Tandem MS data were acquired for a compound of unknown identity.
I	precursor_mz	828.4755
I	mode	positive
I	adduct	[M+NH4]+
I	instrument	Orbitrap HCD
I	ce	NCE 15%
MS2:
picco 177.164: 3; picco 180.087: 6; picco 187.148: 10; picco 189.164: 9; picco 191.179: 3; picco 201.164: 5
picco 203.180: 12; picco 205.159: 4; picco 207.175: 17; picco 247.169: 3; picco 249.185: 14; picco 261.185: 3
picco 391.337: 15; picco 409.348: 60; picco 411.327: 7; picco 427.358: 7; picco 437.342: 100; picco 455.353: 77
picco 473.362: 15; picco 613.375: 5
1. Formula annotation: C42H66O15
2. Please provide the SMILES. CC1(C)CCC2(C(=O)OC3OC(CO)C(O)C(O)C3O)CCC3(C)C(=CCC4C5(C)CC(O)C(OC6OC(C(=O)O)C(O)C(O)C6O)C(C)(C)C5CCC43C)C2C1
